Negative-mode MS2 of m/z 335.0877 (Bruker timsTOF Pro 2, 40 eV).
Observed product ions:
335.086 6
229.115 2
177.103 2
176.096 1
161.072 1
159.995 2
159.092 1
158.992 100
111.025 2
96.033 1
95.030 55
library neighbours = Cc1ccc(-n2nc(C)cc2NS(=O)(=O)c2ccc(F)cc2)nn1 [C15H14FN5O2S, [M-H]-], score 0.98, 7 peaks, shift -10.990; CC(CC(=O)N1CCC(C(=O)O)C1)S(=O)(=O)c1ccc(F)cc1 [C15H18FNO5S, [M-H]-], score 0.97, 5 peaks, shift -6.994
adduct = [M-H]-
formula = C16H17FN2O3S
precursor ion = C16H16FN2O3S-
fragments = 158.992 C6H4FO2S-; 95.030 C6H4F-
smiles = C(C)(=O)Nc1c(C)ccc(NS(=O)(=O)c2ccc(F)cc2)c1C
name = N-[3-(4-fluorobenzenesulfonamido)-2,6-dimethylphenyl]acetamide
